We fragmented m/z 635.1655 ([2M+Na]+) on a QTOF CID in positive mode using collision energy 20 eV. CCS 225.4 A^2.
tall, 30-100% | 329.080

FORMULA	C14H15ClN4O2
